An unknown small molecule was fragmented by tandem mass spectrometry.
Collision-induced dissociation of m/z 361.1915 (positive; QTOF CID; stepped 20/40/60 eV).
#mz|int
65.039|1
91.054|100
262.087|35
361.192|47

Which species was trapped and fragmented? [M+H]+
Neutral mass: 360.1838
Formula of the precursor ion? C23H25N2O2+
Assign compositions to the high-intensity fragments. 262.087 C17H12NO2+, 91.054 C7H7+
Write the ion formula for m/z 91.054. C7H7+
What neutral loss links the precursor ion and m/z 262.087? C6H13N
Marker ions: 91.054 = benzyl/tropylium
What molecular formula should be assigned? C23H24N2O2
Double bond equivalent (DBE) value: 13
Structural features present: amide, benzene ring, pyridine
Top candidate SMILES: O=C(c1cn(Cc2ccccc2)c2ccccc2c1=O)N1CCCCCC1
